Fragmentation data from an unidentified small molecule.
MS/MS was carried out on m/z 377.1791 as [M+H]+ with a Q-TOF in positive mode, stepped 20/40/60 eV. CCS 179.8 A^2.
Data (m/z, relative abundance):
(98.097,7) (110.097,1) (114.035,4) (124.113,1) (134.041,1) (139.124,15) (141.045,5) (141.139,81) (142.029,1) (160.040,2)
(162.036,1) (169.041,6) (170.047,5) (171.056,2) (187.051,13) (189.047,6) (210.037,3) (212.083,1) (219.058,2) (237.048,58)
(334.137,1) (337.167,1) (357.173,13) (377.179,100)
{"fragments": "357.173 C19H22FN4O2+; 237.048 C11H7F2N2O2+; 187.051 C10H7N2O2+; 141.139 C8H17N2+; 139.124 C8H15N2+", "neutral_losses": "FH (hydrogen fluoride) to 357.173", "formula": "C19H22F2N4O2", "smiles": "C1CCC2CN(C(=O)c3c[nH]nc3-c3cccc(OC(F)F)c3)CCN2C1"}
